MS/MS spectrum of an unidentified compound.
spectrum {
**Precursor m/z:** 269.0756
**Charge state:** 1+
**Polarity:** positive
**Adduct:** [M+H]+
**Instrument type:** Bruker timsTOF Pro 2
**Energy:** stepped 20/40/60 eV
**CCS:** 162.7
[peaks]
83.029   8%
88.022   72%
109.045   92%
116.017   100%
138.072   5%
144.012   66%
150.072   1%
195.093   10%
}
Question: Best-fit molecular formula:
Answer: C12H13FN2O2S
Question: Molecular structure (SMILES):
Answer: O=C(CN1CSCC1=O)NCc1cccc(F)c1
Question: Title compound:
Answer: N-[(3-fluorophenyl)methyl]-2-(4-oxo-1,3-thiazolidin-3-yl)acetamide
